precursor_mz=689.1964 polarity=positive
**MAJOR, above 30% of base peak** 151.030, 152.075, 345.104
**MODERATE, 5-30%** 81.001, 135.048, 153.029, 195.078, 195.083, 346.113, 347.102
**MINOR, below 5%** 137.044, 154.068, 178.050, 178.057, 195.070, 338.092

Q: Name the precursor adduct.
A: [2M+H]+
Q: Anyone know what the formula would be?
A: C15H21ClN2O3S
Q: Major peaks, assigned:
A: 152.075 C5H14NO2S+, 151.030 C9H8Cl+, 135.048 C5H11O2S+, 81.001 CH5O2S+
Q: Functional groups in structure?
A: sulfone, urea, benzene ring, aryl chloride
Q: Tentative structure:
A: CC(CCS(C)(=O)=O)NC(=O)NC1CCc2cc(Cl)ccc21
Q: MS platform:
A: Bruker timsTOF Pro 2
Q: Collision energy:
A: stepped 20/40/60 eV
Q: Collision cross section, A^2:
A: 252.7
